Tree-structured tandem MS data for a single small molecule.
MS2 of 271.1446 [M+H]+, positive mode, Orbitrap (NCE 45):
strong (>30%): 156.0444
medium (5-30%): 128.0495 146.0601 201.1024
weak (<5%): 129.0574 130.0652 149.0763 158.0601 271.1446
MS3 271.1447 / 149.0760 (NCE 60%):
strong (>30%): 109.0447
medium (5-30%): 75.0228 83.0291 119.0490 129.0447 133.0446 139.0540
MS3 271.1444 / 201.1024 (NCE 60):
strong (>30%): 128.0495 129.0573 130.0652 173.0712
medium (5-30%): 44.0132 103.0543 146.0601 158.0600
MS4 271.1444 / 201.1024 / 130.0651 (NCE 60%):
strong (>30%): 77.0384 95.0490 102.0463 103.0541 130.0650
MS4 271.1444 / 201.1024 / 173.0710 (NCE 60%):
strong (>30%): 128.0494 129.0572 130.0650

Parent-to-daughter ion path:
C16H19N2O2+, minus C4H6O gives C12H13N2O+, minus C3H5NO gives C9H8N+
C16H19N2O2+, minus C4H6O gives C12H13N2O+, minus C2H4 gives C10H9N2O+
Q: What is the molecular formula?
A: C16H18N2O2
Q: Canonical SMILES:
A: CCN(C(=O)c1ccc2cccnc2c1)C1CCOC1
